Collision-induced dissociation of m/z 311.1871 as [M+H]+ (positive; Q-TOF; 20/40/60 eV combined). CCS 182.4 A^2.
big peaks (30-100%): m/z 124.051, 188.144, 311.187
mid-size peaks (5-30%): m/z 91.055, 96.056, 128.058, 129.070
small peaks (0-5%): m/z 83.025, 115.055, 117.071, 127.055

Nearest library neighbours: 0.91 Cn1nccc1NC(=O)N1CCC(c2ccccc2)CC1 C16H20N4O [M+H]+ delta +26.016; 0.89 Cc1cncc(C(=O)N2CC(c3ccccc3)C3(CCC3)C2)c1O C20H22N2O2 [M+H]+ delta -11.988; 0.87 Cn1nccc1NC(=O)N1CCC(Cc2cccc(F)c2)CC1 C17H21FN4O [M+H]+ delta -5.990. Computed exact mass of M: 310.1794. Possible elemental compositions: C18H22N4O (+1.5 ppm), C8H20F2N10O (+2.8 ppm), C14H30O5S (-5.1 ppm), C11H27N4O4P (+9.1 ppm); 23 CHNOPSFCl formulas within 10 ppm. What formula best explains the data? C18H22N4O. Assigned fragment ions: 188.144 C13H18N+; 129.070 C10H9+; 124.051 C5H6N3O+; 96.056 C4H6N3+; 91.055 C7H7+. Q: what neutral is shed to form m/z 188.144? C5H5N3O. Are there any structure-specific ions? 91.055 = benzyl/tropylium. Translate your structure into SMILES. O=C(Nc1ccnn1C)N1CC(c2ccccc2)C2(CCC2)C1.
